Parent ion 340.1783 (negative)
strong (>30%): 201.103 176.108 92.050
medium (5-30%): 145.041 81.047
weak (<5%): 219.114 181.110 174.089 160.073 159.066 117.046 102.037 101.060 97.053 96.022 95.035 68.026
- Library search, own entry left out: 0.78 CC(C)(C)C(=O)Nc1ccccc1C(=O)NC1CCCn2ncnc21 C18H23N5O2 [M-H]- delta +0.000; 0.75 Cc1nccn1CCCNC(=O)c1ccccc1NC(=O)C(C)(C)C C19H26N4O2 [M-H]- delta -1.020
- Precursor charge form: [M-H]-
- Formulas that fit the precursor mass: C18H23N5O2 (+1.2 ppm), C16H28N3O3P (-3.7 ppm), C17H28ClN3O2 (-4.2 ppm), C10H28ClN9S (-6.2 ppm); 32 CHNOPSFCl formulas within 10 ppm
- Assigned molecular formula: C18H23N5O2
- MS2 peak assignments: 219.114 C12H15N2O2-; 201.103 C12H13N2O-; 176.108 C11H14NO-; 145.041 C8H5N2O-; 92.050 C6H6N-
- Write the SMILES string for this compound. CC(C)(C)C(=O)Nc1ccccc1C(=O)NCc1nncn1C1CC1
- Which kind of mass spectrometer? Bruker timsTOF Pro 2
- Energy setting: 60 eV
- CCS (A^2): 179.5
